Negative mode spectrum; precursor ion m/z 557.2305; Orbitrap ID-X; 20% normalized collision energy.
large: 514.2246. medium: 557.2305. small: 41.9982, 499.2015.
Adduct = [M-H]-
Candidate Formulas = C21H39FN4O10S (+1.2 ppm), C31H40FO4PS (+1.6 ppm), C30H31FN6O4 (-2.3 ppm), C30H37ClF2N4S (-3.2 ppm), C18H36F5N6O6P (+4.2 ppm); 229 CHNOPSFCl formulas within 5 ppm
Formula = C30H31FN6O4
Fragments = 514.2246 C29H29FN5O3-
Groups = amide, methoxy, benzene ring, pyrazole, aryl fluoride
Smiles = COc1c(C)cc(NC(=O)c2nn(Cc3ccc(F)cc3)c3c2CN(C(=O)c2ccc[nH]2)CC3(C)C(N)=O)cc1C
